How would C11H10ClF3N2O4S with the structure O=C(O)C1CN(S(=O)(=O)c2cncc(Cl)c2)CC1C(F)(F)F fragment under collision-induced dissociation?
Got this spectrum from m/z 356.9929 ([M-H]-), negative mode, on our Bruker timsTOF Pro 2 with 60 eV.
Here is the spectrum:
large [above 30% of base peak]: 111.995 [C5H3ClN-] | medium [5-30%]: 127.007 190.969 [C5H4ClN2O2S-] 175.958 77.965 [NO2S-] 91.029 | small [below 5%]: 127.991
Collision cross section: 172.8
